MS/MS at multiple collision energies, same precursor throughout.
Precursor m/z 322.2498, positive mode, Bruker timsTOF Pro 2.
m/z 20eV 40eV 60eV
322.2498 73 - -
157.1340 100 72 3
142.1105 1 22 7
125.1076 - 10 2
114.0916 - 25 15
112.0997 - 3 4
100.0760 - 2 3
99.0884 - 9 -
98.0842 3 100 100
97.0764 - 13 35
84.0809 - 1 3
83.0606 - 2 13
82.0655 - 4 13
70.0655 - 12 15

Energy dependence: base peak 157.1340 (C8H17N2O+) at low CE -> 98.0842 (C5H10N2+) at high CE.
1. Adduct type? [M+H]+
2. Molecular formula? C18H31N3O2
3. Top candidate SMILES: C(CN1CCN(CC(=O)N(C2=CCCCC2)C2CC2)CC1)OC
4. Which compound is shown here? N-(cyclohex-1-en-1-yl)-N-cyclopropyl-2-[4-(2-methoxyethyl)piperazin-1-yl]acetamide
